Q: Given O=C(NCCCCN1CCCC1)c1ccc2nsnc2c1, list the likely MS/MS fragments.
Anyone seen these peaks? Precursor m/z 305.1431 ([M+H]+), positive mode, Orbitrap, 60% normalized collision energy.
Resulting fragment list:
162.9956,100% (C7H3N2OS+);
126.1272,19% (C8H16N+);
84.0803,7% (C5H10N+);
72.0803,3% (C4H10N+);
55.0539,3% (C4H7+);
137.0164,2% (C6H5N2S+);
180.0222,2% (C7H6N3OS+)
